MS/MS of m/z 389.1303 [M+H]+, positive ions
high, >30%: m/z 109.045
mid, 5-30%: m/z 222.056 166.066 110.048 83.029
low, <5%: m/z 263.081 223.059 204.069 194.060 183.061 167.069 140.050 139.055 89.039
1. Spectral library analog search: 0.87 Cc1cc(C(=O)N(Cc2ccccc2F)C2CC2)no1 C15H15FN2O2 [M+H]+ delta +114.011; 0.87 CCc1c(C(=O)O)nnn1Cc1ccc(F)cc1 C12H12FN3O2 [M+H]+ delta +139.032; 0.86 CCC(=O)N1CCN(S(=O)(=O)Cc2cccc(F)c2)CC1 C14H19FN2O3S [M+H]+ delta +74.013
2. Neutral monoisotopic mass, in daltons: 388.1223
3. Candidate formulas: C23H17FN2O3 (+1.8 ppm), C13H15F3N8O3 (+2.8 ppm), C10H21F5N4O4S (+6.8 ppm); 148 CHNOPSFCl formulas within 10 ppm
4. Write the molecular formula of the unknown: C23H17FN2O3
5. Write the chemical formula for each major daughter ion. 263.081 C16H11N2O2+; 204.069 C14H8N2+; 194.060 C13H8NO+; 166.066 C9H9FNO+; 109.045 C7H6F+
6. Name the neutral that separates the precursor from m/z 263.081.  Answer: C7H7FO
7. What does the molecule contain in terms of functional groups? amide, imide, benzene ring, aryl fluoride
8. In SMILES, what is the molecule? CN(Cc1cccc(F)c1)C(=O)c1cccc(N2C(=O)c3ccccc3C2=O)c1
9. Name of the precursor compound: 3-(1,3-dioxo-2,3-dihydro-1H-isoindol-2-yl)-N-[(3-fluorophenyl)methyl]-N-methylbenzamide
10. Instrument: Bruker timsTOF Pro 2
11. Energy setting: 60 eV
12. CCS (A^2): 194.3
